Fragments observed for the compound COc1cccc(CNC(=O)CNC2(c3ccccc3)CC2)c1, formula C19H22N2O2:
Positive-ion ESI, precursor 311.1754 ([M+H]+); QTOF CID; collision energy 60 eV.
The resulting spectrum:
mz I(rel)
121.0649 27
118.0679 6
117.0686 15
115.0543 25
106.0411 5
91.0544 100
78.0464 11
77.0387 14
65.0387 6
Ion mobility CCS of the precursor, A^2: 184.2
